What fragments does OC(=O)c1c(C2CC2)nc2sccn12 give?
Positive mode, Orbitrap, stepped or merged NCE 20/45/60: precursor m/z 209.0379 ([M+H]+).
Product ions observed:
```text
81.045[67]
96.044[69]
125.017[78] (C5H5N2S+)
136.022[202]
137.017[35] (C6H5N2S+)
139.033[43] (C6H7N2S+)
153.012[44] (C6H5N2OS+)
163.033[466] (C8H7N2S+)
165.048[35] (C8H9N2S+)
181.007[72] (C7H5N2O2S+)
191.027[96] (C9H7N2OS+)
209.038[999] (C9H9N2O2S+)
```
